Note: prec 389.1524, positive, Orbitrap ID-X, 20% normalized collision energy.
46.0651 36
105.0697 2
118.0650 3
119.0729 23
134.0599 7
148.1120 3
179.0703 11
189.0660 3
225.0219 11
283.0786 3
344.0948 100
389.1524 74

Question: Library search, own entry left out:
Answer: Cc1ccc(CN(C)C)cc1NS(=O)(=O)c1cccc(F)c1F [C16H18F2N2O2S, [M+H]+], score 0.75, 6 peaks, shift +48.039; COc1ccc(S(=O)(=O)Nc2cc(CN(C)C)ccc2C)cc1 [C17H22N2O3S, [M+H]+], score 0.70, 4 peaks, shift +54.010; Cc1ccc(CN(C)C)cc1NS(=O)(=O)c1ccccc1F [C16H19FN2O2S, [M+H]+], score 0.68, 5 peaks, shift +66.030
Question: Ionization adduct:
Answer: [M+H]+
Question: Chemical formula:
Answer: C20H24N2O4S
Question: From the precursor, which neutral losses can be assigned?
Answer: C2H7N (dimethylamine or ethylamine) to 344.0948
Question: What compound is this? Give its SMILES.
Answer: CN(C)C(CNS(=O)(=O)c1cc(C(=O)O)cc2c1CCC2)c1ccccc1
